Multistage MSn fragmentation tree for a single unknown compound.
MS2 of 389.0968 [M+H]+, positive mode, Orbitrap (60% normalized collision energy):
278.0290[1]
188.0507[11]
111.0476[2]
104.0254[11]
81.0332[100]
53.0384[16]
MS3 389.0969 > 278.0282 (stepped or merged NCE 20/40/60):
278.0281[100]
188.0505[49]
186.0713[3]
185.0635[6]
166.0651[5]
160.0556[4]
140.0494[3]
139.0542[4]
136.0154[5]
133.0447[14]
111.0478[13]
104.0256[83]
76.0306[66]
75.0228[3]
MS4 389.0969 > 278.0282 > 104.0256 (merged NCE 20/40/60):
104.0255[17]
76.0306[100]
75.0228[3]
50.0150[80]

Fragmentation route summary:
C19H18FN2O4S+ -(C6H9NO)-> C13H9FNO3S+ -(C6H5FNO2S)-> C7H4O+
{"formula": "C19H17FN2O4S", "smiles": "c1ccc(S(=O)(=O)Nc2ccccc2F)cc1C(=O)N(C)Cc1ccco1"}
